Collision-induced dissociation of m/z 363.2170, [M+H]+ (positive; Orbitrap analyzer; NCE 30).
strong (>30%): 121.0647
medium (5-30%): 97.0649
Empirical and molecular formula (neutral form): C21H30O5. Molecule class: Steroids and steroid derivatives / Hydroxysteroids. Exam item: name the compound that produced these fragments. hydrocortisone. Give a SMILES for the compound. CC12CCC(=O)C=C1CCC1C2C(O)CC2(C)C1CCC2(O)C(=O)CO.
